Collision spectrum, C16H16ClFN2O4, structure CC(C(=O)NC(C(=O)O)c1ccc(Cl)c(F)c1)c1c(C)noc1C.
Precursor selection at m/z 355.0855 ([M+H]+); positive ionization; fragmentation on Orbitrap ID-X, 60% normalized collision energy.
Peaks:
159.0003:8 143.0055:4 131.0054:17 124.0753:24 123.0347:5 113.0393:6 110.0595:6 84.0804:4 82.0647:100 67.0538:5 67.0413:4 43.0177:14
